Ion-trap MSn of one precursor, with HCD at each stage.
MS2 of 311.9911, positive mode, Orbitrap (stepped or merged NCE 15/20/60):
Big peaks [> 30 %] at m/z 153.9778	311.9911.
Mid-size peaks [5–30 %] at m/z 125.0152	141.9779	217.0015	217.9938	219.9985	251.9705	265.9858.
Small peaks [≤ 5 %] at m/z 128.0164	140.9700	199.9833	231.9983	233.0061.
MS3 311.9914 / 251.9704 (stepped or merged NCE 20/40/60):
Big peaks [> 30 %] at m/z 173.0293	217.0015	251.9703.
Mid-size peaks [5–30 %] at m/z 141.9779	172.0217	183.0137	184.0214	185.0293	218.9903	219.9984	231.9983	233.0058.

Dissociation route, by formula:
C13H11ClNO2S2+, minus C2H4O2 gives C11H7ClNS2+
adduct: [M+H]+
formula: C13H10ClNO2S2
smiles: n1cccc(SCC(=O)O)c1Sc1ccc(Cl)cc1
name: ({2-[(4-chlorophenyl)sulfanyl]-3-pyridinyl}sulfanyl)acetic acid
